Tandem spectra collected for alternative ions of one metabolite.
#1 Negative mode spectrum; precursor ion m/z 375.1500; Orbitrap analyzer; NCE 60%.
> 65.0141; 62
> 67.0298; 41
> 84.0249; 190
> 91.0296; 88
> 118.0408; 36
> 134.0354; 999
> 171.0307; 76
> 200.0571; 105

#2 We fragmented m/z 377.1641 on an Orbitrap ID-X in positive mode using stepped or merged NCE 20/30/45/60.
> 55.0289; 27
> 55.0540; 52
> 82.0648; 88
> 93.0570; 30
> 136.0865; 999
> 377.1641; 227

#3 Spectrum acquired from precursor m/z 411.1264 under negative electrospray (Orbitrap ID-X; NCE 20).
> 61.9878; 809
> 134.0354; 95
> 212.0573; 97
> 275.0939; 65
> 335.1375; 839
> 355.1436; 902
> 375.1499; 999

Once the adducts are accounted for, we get 376.1573 from 375.1500 as [M-H]-, 376.1568 from 377.1641 as [M+H]+, 376.1570 from 411.1264 as [M+Cl]-.
Formula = C16H18F2N8O
Fragments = from the [M+Cl]- precursor, 375.1499 C16H17F2N8O-; 355.1436 C16H16FN8O-; 335.1375 C16H15N8O-; 212.0573 C10H6N5O-; 134.0354 C6H4N3O-
Smiles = O=C(Nc1cnn(Cc2nnc3n2CCCC3)c1)c1ccnn1CC(F)F
